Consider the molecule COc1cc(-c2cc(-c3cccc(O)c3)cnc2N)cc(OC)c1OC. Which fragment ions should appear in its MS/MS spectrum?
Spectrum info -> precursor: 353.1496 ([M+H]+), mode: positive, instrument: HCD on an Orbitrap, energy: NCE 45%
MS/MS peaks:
249.1023 6
263.1179 14 C17H15N2O+
264.1258 12 C17H16N2O+
291.1135 10 C18H15N2O2+
292.1210 100 C18H16N2O2+
307.1079 10 C18H15N2O3+
308.1157 7 C18H16N2O3+
309.1234 7 C18H17N2O3+
319.1079 15 C19H15N2O3+
323.1028 59 C18H15N2O4+
337.1183 29 C19H17N2O4+
353.1494 33 C20H21N2O4+
